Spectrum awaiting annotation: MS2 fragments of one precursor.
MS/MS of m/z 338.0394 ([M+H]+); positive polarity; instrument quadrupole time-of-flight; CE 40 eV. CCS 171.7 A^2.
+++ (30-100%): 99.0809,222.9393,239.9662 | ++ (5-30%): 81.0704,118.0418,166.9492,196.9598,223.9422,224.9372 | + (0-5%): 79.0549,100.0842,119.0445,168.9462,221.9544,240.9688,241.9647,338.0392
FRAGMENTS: 239.9662 C9H7BrNO2+, 222.9393 C9H4BrO2+, 166.9492 C7H4Br+, 118.0418 C8H6O+, 99.0809 C6H11O+
FORMULA: C15H16BrNO3
SMILES: CC1OCCC1(C)NC(=O)c1cc2cc(Br)ccc2o1
